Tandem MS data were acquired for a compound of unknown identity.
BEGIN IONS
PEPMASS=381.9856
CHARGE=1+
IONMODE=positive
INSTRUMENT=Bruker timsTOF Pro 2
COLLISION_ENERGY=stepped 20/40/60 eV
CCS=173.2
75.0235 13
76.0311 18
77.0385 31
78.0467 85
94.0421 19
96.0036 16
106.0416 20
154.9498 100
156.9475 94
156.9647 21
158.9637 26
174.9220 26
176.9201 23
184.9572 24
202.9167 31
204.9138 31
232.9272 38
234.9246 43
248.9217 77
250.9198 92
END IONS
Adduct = [M+H]+
Precursor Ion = C14H13BrN3O3S+
Diagnostic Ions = 77.0385 = phenyl
Formula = C14H12BrN3O3S
Smiles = COc1ccc(Br)cc1S(=O)(=O)n1nnc2cc(C)ccc21
